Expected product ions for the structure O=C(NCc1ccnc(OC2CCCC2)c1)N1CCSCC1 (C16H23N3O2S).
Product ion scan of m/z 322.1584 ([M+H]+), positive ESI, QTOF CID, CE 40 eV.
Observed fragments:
tall [> 30 %]: m/z 151.0508 [C7H7N2O2+]; 104.0536 [C4H10NS+]
medium [5–30 %]: m/z 130.0330 [C5H8NOS+]; 76.0229 [C2H6NS+]
short [≤ 5 %]: m/z 254.0967 [C11H16N3O2S+]; 133.0403 [C7H5N2O+]; 108.0451 [C6H6NO+]; 80.0506 [C5H6N+]
CCS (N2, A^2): 181.4
